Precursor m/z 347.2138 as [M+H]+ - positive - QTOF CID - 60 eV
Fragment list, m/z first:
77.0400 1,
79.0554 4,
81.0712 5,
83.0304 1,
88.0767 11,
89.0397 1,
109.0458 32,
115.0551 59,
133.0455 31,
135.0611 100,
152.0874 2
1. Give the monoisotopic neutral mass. 346.2057
2. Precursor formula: C20H28FN2O2+
3. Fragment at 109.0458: C7H6F+
4. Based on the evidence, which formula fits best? C20H27FN2O2
5. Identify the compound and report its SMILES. O=C(NCC1(N2CCOCC2)CCCC1)C1(c2ccc(F)cc2)CC1
